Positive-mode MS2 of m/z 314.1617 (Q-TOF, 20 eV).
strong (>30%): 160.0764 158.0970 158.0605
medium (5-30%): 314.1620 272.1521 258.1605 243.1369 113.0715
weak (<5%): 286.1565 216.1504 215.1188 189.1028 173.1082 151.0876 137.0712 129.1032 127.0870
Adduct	[M+H]+
Formula	C16H19N5O2
Groups	amide; benzene ring; piperazine
Name	1-{4-[1-(4-methylphenyl)-1H-1,2,3-triazole-4-carbonyl]piperazin-1-yl}ethan-1-one
Smiles	O=C(c1cn(-c2ccc(C)cc2)nn1)N1CCN(C(C)=O)CC1
